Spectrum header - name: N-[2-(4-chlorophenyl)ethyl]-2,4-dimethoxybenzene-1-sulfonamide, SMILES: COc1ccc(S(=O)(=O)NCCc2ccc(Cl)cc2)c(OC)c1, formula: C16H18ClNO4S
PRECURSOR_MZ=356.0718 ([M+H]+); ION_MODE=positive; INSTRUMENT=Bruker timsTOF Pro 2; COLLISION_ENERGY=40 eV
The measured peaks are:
153.0552:100 125.0603:51[C7H9O2+] 122.0369:50 107.0497:44[C7H7O+] 201.0220:26[C8H9O4S+] 77.0393:22[C6H5+] 139.0315:20[C8H8Cl+] 109.0652:13[C7H9O+]
Ion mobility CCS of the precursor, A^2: 173.9
